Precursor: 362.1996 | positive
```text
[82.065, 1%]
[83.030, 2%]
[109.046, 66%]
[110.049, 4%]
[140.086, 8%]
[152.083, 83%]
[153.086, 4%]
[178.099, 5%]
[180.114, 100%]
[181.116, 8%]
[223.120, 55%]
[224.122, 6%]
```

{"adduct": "[M+H]+", "candidate_formulas": "C18H24FN5O2 (+2.5 ppm), C15H28ClF4N3 (+4.3 ppm), C15H28FN5O2S (-6.8 ppm); 41 CHNOPSFCl formulas within 10 ppm", "formula": "C18H24FN5O2", "precursor_ion": "C18H25FN5O2+", "smiles": "CN(Cc1ccc(F)cc1)C(=O)NCCCn1nc2n(c1=O)CCCC2", "instrument": "Bruker timsTOF Pro 2", "collision_energy": "40 eV", "ccs": "189.1"}
